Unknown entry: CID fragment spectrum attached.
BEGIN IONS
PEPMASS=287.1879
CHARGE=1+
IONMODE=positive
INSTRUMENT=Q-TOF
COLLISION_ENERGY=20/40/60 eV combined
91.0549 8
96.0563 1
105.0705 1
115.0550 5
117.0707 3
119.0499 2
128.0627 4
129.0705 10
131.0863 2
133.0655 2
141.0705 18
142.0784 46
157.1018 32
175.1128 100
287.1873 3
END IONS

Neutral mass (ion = [M+H]+): 287.1879 - 1.0073 = 286.1806 Da.
The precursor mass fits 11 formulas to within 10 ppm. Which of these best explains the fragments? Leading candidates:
C13H23FN4O2 +0.4 ppm, 26%
C14H27N2O2P -1.4 ppm, 25%
C16H22N4O +4.4 ppm, 100%
C9H19FN10 +9.8 ppm, 53%
m/z 175.1128 fits C16H22N4O (as C12H15O+) and rules out C9H19FN10.
The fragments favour C16H22N4O (+4.4 ppm; RDBE 8).
Here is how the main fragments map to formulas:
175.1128 C12H15O+, loss of C4H8N4
157.1018 C12H13+, loss of C4H10N4O
142.0784 C11H10+, loss of C5H13N4O
141.0705 C11H9+, loss of C5H14N4O
129.0705 C10H9+, loss of C6H14N4O
Bond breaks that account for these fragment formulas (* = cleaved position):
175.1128 *C(=O)c1ccccc1CC(C)(C)C
The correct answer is 2-(2,2-dimethylpropyl)-N-[1-(1H-1,2,4-triazol-3-yl)ethyl]benzamide, C16H22N4O, SMILES CC(NC(=O)c1ccccc1CC(C)(C)C)c1nc[nH]n1.
